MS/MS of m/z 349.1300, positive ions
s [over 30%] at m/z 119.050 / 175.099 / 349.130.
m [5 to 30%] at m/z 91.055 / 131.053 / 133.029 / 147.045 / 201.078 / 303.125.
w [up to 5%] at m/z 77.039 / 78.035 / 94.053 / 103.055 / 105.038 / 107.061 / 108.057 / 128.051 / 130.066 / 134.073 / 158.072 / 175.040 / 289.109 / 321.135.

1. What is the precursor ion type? [M+H]+
2. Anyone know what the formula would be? C19H16N4O3
3. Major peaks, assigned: 321.135 C18H17N4O2+; 303.125 C18H15N4O+; 201.078 C10H9N4O+; 175.099 C9H11N4+; 147.045 C9H7O2+; 133.029 C8H5O2+; 119.050 C8H7O+; 91.055 C7H7+
4. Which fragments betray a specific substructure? 91.055 = benzyl/tropylium
5. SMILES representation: Cc1cc(NC(=O)C2Cc3ccccc3C(=O)O2)n(-c2ccccn2)n1
6. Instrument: Bruker timsTOF Pro 2
7. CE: stepped 20/40/60 eV
8. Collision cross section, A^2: 180.2
